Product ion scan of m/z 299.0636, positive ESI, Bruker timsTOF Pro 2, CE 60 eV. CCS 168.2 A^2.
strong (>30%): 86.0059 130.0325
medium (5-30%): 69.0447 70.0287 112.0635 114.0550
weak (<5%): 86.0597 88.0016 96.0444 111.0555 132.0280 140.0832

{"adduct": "[M+H]+", "neutral_mass": "298.0558", "candidate_formulas": "C11H6N8O3 (+0.1 ppm), C19H10N2S (-0.5 ppm), C18H12ClFO (+0.8 ppm), C11H14N4O2S2 (+1.7 ppm); 63 CHNOPSFCl formulas within 10 ppm", "formula": "C11H14N4O2S2", "groups": "amide; thioether; morpholine; alkyne", "smiles": "C#CCNC(=O)CSc1nnc(N2CCOCC2)s1", "name": "2-{[5-(morpholin-4-yl)-1,3,4-thiadiazol-2-yl]sulfanyl}-N-(prop-2-yn-1-yl)acetamide"}
